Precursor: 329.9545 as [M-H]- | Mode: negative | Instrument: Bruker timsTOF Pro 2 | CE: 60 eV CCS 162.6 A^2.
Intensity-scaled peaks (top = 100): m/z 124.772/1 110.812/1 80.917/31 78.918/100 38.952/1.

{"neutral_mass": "330.9611", "formula": "C12H11BrClNO3", "diagnostic_ions": "78.918 = bromide", "smiles": "c1(Br)ccc(Cl)c(C(=O)N2CCCC2C(=O)O)c1"}
